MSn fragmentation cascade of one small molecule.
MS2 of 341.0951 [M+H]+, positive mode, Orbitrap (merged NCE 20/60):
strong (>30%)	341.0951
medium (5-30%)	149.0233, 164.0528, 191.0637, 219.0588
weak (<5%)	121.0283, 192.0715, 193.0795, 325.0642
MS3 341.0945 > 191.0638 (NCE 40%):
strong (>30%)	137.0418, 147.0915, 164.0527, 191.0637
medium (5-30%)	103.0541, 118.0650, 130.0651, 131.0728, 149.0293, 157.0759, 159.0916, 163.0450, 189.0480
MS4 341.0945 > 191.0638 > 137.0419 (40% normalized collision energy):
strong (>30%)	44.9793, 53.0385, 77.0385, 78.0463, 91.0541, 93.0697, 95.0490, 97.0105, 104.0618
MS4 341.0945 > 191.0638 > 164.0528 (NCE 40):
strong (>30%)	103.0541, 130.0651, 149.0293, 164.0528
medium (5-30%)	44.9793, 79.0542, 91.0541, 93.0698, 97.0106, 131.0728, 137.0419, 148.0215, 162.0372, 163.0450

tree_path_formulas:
C18H17N2O3S+ -(C8H6O3)-> C10H11N2S+ -(C2H2N2)-> C8H9S+
C18H17N2O3S+ -(C8H6O3)-> C10H11N2S+ -(CHN)-> C9H10NS+
1. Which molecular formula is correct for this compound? C18H16N2O3S
2. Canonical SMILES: Cc1nc2sc(C(=O)c3ccc4c(c3)OCO4)c(N)c2c(C)c1C
